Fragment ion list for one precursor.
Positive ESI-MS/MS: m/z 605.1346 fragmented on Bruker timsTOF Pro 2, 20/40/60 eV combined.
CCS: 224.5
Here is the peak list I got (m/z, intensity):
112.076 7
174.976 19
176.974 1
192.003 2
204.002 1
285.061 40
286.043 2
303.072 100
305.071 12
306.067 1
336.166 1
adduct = [2M+H]+
formula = C13H13ClF2N2O2
smiles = O=C1CCCC(CNC(=O)c2c(F)ccc(F)c2Cl)N1
